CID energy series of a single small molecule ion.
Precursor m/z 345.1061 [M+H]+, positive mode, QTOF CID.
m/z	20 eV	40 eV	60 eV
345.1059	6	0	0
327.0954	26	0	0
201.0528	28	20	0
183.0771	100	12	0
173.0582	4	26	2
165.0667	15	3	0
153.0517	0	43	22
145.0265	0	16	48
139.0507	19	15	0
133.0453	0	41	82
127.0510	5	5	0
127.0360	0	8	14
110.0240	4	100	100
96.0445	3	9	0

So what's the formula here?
C15H15F3N2O4
Report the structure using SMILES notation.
c1cc(C(F)(F)F)ccc1OCC(O)CNC(=O)c1cc(C)on1
